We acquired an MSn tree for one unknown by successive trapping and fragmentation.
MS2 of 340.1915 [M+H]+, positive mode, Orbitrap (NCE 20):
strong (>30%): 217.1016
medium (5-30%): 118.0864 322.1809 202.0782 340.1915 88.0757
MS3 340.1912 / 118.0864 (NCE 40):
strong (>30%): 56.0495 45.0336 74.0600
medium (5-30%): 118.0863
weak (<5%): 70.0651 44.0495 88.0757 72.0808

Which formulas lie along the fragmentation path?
C21H26NO3+, minus C16H14O gives C5H12NO2+
Top-ranked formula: C21H25NO3
Putative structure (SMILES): OCCN(CC#CCC(O)(c1ccccc1)c1ccccc1)CCO
Identity: 5-[bis(2-hydroxyethyl)amino]-1,1-diphenylpent-3-yn-1-ol
